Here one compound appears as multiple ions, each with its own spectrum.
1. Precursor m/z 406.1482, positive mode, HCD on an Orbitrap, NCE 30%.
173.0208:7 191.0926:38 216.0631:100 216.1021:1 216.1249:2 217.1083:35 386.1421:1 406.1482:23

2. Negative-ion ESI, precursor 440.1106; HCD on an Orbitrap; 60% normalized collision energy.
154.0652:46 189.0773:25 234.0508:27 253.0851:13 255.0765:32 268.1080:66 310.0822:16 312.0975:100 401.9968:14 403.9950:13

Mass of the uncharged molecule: 405.1409 from 406.1482 as [M+H]+, 405.1412 from 440.1106 as [M+Cl]-.
formula	C19H18F3N5O2
fragments	from the [M+Cl]- precursor, 189.0773 C9H9N4O-
smiles	c1cc(-n2nc(C)cc2C)nn(CCNC(=O)c2cccc(C(F)(F)F)c2)c1=O
